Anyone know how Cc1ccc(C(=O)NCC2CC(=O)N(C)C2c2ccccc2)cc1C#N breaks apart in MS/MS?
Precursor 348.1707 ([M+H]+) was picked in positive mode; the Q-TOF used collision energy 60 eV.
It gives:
+++ (>30%): 144.0448, 116.0496, 89.0384 | ++ (5-30%): 131.0859, 129.0697, 128.0622, 127.0547, 117.0699, 115.0546, 91.0543 | + (<5%): 145.0758
